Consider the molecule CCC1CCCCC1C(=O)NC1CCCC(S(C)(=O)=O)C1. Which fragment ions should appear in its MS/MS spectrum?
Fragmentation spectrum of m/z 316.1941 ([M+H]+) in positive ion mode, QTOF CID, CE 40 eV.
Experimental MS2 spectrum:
69.070 [0.223] "C5H9+"
79.055 [0.088] "C6H7+"
81.001 [0.121] "CH5O2S+"
81.070 [0.419] "C6H9+"
98.097 [0.180] "C6H12N+"
111.117 [0.599] "C8H15+"
156.139 [1.000] "C9H18NO+"
178.090 [0.052] "C7H16NO2S+"
236.201 [0.339] "C15H26NO+"
